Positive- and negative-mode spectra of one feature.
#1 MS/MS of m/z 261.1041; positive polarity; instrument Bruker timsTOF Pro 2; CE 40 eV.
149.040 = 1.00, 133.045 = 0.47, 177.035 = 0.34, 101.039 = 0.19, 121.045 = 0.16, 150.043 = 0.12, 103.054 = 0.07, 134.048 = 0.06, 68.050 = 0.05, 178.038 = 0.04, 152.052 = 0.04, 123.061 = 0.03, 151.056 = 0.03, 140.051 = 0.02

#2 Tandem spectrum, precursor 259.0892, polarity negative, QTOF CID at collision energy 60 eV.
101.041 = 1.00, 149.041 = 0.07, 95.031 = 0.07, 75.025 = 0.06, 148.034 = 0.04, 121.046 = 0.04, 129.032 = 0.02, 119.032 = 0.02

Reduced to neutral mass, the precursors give 260.0968 from 261.1041 as [M+H]+, 260.0965 from 259.0892 as [M-H]-.
1. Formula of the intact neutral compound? C14H13FN2O2
2. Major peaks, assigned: from the [M+H]+ precursor, 177.035 C10H6FO2+; 149.040 C9H6FO+; 133.045 C9H6F+; 121.045 C8H6F+; 101.039 C8H5+
3. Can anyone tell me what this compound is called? N-(2-cyano-2-methylethyl)-6-fluoro-2H-chromene-3-carboxamide
4. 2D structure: CC(C#N)CNC(=O)C1=Cc2cc(F)ccc2OC1
